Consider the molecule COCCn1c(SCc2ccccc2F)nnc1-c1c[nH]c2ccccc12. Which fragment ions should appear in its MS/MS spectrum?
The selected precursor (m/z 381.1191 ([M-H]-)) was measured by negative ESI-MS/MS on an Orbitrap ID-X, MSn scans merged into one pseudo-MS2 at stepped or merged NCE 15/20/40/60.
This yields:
strong (>30%): 141.0457 272.0735
medium (5-30%): 57.9755 65.0144 214.0315 241.0551 257.0497 381.1188
weak (<5%): 173.0175 227.0392 239.0392 240.0472
